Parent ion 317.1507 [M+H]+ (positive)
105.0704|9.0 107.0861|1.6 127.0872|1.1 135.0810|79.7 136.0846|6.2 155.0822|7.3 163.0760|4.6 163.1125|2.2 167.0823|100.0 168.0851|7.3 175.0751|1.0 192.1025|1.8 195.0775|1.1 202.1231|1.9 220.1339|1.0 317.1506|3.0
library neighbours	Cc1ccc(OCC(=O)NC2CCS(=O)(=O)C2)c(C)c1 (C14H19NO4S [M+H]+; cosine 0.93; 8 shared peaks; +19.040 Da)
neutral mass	316.1423
candidate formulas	C10H17F5N6 (-0.2 ppm), C17H20N2O4 (+3.5 ppm), C11H22F2N2O6 (-3.7 ppm), C15H17FN6O (-4.3 ppm), C8H19F3N8S (+9.1 ppm); 46 CHNOPSFCl formulas within 10 ppm
formula	C17H20N2O4
precursor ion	C17H21N2O4+
fragments	167.0823 C8H11N2O2+, 163.0760 C10H11O2+, 155.0822 C7H11N2O2+, 135.0810 C9H11O+, 105.0704 C8H9+
groups	amide, imide, benzene ring
smiles	Cc1ccc(C)c(OCC(=O)N(C2CC2)C2CC(=O)NC2=O)c1
instrument	Bruker timsTOF Pro 2
collision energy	20 eV
